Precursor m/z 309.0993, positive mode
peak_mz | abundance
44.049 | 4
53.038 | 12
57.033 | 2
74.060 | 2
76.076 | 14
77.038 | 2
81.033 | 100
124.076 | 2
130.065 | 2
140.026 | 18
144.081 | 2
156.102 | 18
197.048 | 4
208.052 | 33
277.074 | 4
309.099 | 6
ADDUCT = [M+H]+
NEUTRAL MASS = 308.0928
FORMULA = C15H17ClN2O3
FRAGMENTS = 277.074 C14H14ClN2O2+; 197.048 C9H10ClN2O+; 156.102 C8H14NO2+; 81.033 C5H5O+; 76.076 C3H10NO+; 53.038 C4H5+; 44.049 C2H6N+
SMILES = COCCN(Cc1ccoc1)C(=O)Nc1ccccc1Cl
INSTRUMENT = Orbitrap ID-X, MSn scans merged into one pseudo-MS2
COLLISION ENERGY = NCE 15/20/40/60 merged
